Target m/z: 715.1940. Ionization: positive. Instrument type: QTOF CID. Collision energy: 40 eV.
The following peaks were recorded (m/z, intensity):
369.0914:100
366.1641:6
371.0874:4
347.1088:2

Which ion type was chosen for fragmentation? [2M+Na]+. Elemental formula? C14H22N2O4S2.
